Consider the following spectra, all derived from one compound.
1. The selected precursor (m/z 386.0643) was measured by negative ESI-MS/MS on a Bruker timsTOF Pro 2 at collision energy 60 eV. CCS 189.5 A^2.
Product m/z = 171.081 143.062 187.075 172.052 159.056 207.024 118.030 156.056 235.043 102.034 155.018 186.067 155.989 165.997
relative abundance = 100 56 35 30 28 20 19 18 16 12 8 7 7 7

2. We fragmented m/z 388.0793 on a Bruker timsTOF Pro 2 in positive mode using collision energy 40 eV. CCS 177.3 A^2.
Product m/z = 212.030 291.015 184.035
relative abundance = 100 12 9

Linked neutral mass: 387.0716 from 386.0643 as [M-H]-; 387.0720 from 388.0793 as [M+H]+
{"formula": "C18H17N3O3S2", "fragments": "from the [M-H]- precursor, 186.067 C10H8N3O-, 156.056 C9H6N3-, 155.018 C7H7O2S-, 118.030 C7H4NO-, 102.034 C7H4N-", "smiles": "Cn1cc(NC(=O)c2ccccc2Sc2ccc(S(C)(=O)=O)cc2)cn1"}
